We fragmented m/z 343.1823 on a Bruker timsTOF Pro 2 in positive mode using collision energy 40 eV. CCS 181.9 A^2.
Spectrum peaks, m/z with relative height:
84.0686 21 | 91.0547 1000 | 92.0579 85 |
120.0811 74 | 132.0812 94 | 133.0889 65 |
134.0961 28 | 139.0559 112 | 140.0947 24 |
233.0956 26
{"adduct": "[M+H]+", "formula": "C20H23FN2O2", "smiles": "CC(Oc1ccccc1F)C(=O)N1CCN(Cc2ccccc2)CC1"}
